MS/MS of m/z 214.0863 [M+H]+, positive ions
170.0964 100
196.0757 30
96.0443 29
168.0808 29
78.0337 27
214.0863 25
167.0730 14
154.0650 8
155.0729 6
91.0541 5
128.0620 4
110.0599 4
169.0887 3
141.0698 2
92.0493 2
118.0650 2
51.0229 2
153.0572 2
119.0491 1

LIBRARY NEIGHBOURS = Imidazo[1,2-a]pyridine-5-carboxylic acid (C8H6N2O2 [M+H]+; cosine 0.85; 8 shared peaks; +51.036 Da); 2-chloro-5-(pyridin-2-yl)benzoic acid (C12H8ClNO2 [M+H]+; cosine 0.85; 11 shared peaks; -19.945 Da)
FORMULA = C13H11NO2
NEUTRAL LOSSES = H2O (water) to 196.0757; CO2 (carbon dioxide) to 170.0964; CH2O2 (formic acid (or H2O + CO)) to 168.0808
GROUPS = carboxylic acid; benzene ring; pyridine
SMILES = Cc1c(C(=O)O)cccc1-c1ccccn1
INSTRUMENT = Orbitrap ID-X
COLLISION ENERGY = NCE 45%
